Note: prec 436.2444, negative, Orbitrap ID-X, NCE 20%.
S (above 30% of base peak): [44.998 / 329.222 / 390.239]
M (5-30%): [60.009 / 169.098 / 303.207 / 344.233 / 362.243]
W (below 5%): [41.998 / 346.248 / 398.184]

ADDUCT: [M+HCOO]-
FORMULA: C21H33N3O4
FRAGMENTS: 390.239 C21H32N3O4-, 362.243 C20H32N3O3-, 344.233 C20H30N3O2-, 329.222 C20H29N2O2-, 303.207 C18H27N2O2-, 169.098 C8H13N2O2-, 60.009 CH2NO2-, 44.998 CHO2-
NEUTRAL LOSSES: CH2O2 (formic acid from the adduct) to 390.239
CLASS: Organic acids and derivatives > Peptidomimetics > Hybrid peptides
SMILES: CNC(=O)C(NC(=O)C(CCCc1ccccc1)C(C)N(O)C=O)C(C)(C)C
